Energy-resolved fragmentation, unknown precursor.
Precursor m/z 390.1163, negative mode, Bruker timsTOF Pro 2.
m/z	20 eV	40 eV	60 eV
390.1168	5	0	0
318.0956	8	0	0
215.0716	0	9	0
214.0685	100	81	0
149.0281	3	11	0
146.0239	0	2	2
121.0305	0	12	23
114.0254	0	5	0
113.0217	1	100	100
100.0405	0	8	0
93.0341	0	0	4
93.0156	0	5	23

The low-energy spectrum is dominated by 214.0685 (C10H10F2NO2-), the high-energy spectrum by 113.0217 (C6H3F2-).
What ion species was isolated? [M-H]-. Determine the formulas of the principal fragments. 214.0685 C10H10F2NO2-, 149.0281 C8H4FNO-, 113.0217 C6H3F2-. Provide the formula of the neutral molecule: C20H19F2NO5. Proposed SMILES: O=C(O)CCN(Cc1cccc(F)c1F)C(=O)Cc1ccc2c(c1)OCCO2.
